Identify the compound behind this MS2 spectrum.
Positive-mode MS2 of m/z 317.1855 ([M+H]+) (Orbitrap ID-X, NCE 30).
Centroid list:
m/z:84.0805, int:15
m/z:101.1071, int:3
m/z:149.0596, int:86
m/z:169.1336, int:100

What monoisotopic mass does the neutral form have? 316.1787. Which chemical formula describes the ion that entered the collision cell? C18H25N2O3+. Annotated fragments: 169.1336 C9H17N2O+, 149.0596 C9H9O2+, 84.0805 C5H10N+. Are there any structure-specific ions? 84.0805 = tetrahydropyridinium (piperidine type). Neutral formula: C18H24N2O3. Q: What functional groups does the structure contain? amide; phenol; benzene ring; piperidine. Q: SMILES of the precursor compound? O=C(c1cc(CC)ccc1O)N1CCC(NC(=O)C2CC2)CC1.
